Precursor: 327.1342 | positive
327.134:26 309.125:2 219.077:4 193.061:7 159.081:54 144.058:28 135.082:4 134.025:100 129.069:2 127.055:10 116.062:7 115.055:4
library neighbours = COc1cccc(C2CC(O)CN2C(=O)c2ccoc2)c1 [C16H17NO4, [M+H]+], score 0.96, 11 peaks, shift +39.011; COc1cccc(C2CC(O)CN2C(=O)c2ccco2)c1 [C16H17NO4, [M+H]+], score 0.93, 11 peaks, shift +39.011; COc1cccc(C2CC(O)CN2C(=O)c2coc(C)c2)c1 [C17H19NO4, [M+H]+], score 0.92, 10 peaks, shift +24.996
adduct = [M+H]+
neutral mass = 326.1267
formula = C18H18N2O4
precursor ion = C18H19N2O4+
fragments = 159.081 C11H11O+, 144.058 C10H8O+, 134.025 C7H4NO2+, 127.055 C10H7+, 116.062 C9H8+
smiles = COc1cccc(C2CC(O)CN2C(=O)c2cc(C#N)oc2C)c1
instrument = Bruker timsTOF Pro 2
collision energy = stepped 20/40/60 eV
ccs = 179.9
